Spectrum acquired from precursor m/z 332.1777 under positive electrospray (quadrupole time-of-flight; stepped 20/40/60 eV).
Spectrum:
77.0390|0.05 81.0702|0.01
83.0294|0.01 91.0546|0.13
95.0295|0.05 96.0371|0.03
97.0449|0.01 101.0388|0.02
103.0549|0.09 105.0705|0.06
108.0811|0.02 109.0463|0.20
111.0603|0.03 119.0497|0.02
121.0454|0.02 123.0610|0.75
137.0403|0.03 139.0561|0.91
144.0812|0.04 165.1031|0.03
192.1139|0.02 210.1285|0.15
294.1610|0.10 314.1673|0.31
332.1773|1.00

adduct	[M+H]+
formula	C18H22FN3O2
diagnostic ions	109.0463 = fluorobenzyl, 91.0546 = benzyl/tropylium, 77.0390 = phenyl
smiles	c1(C)nnc(C23CCCC2CN(Cc2cc(CO)ccc2F)C3)o1
